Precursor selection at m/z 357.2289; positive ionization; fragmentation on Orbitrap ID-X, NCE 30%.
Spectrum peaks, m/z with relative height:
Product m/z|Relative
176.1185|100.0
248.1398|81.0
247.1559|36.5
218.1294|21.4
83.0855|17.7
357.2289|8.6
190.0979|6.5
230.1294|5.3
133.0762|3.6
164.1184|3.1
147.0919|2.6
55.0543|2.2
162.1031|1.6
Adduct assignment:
[M+H]+
Assigned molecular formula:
C20H28N4O2
In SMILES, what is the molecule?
O=C(C1CN(C(=O)C2CCCCC2)C1)N1CCC(c2ccncn2)CC1
